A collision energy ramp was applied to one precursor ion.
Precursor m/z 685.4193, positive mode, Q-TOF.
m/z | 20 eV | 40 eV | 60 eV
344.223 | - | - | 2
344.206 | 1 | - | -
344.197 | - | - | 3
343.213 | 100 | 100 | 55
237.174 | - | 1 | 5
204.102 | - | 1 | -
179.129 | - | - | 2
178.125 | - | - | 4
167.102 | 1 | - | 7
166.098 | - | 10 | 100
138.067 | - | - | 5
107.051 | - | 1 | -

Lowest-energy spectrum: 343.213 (C19H27N4O2+) on top. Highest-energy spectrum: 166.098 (C8H12N3O+) on top.
- Which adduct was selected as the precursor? [2M+H]+
- Major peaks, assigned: 343.213 C19H27N4O2+, 166.098 C8H12N3O+
- What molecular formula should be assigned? C19H26N4O2
- Deduced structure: CCn1nc(C)c(NC(=O)N2Cc3ccccc3OC(C)(C)C2)c1C
